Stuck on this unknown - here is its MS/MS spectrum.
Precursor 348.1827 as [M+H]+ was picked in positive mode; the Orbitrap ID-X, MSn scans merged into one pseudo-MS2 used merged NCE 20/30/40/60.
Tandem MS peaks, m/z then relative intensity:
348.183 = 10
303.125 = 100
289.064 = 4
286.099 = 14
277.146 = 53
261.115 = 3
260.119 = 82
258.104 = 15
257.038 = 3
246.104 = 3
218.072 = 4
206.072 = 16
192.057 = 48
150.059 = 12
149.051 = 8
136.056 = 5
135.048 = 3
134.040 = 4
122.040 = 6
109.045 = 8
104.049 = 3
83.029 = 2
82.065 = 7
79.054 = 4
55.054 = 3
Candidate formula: C17H22FN5O2. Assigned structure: CCNC(=O)N1CCC(Cc2n[nH]c(=O)n2-c2ccccc2F)CC1.
